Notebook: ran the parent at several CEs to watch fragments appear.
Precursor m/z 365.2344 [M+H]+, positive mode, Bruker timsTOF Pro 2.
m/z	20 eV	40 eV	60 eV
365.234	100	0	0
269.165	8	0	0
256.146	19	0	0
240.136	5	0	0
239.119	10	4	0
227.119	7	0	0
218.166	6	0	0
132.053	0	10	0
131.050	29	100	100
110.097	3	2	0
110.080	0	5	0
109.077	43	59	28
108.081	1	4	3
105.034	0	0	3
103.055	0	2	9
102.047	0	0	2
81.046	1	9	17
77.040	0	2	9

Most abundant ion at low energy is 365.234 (C22H29N4O+); at high energy it is 131.050 (C9H7O+).
Question: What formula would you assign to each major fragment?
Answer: 256.146 C15H18N3O+, 131.050 C9H7O+, 109.077 C6H9N2+, 81.046 C4H5N2+
Question: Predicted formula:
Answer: C22H28N4O
Question: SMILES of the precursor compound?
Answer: CCn1ccnc1CN(Cc1cc2ccccc2o1)C1CC12CCNCC2
